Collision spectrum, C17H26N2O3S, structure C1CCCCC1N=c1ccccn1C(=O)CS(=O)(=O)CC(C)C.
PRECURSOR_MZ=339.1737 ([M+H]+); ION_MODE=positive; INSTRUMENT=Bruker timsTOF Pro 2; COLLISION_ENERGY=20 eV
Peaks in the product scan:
"Mass","Rel. Int.","label"
"95.060","7","C5H7N2+"
"135.055","2","C7H7N2O+"
"177.139","7","C11H17N2+"
"257.096","100","C11H17N2O3S+"
"259.093","6",""
"339.173","21","C17H27N2O3S+"
CCS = 180.7
